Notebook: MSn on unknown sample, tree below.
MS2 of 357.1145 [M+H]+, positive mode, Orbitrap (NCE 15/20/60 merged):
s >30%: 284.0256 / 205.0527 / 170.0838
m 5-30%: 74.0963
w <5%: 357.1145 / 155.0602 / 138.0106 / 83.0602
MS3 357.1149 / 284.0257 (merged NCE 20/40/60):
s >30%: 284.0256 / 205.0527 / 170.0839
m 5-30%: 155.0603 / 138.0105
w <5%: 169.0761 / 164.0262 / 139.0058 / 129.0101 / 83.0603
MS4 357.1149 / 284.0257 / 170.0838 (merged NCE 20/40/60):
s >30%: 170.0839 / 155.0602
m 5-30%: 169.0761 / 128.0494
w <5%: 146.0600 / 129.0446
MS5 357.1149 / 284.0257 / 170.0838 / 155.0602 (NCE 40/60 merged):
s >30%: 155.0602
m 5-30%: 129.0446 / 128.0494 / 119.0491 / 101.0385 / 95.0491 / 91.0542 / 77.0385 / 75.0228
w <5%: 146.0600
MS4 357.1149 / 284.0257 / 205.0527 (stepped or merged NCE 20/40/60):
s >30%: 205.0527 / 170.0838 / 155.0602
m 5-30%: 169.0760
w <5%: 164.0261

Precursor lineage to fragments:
C15H22ClN4O2S+, minus C4H11N gives C11H11ClN3O2S+, minus ClHNO2S gives C11H10N2+, minus CH3 gives C10H7N2+
C15H22ClN4O2S+, minus C4H11N gives C11H11ClN3O2S+, minus HNO2S gives C11H10ClN2+
Which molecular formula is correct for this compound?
C15H21ClN4O2S
What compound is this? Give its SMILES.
CCN(CC)S(=O)(=O)NC(c1ccc(Cl)cc1)c1nccn1C
